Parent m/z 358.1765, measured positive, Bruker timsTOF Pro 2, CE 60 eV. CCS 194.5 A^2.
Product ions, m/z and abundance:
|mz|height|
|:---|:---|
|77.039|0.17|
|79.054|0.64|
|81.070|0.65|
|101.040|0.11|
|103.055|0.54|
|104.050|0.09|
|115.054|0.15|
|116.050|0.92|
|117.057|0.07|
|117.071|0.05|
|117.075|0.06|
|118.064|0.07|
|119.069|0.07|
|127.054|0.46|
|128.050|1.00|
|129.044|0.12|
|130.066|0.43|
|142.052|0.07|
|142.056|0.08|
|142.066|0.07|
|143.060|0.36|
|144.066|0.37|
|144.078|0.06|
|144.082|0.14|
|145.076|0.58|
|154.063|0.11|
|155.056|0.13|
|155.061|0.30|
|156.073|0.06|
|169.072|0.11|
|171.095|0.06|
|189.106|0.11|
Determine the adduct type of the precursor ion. [M+H]+. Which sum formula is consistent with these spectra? C19H23N3O4. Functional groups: carboxylic acid, nitrile, urea, benzene ring, morpholine. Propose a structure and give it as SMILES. N#Cc1cccc(C2CN(C(=O)NC3CCC(C(=O)O)CC3)CCO2)c1.
